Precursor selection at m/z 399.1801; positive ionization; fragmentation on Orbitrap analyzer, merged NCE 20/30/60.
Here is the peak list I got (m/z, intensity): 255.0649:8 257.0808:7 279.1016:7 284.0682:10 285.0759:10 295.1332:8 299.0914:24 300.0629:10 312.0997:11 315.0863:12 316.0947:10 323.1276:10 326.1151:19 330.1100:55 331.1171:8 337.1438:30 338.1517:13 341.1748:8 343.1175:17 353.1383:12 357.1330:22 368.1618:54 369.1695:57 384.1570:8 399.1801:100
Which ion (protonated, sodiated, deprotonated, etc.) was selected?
[M+H-H2O]+
List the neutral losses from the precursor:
CH2O (formaldehyde) to 369.1695
Best-fit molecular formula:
C23H28O7
Which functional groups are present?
alcohol, methoxy, benzene ring
2D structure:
COc1cc2c(c(OC)c1OC)-c1c(cc3c(c1OC)OCO3)CC(C)C(C)C2O
Title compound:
Gomisin O
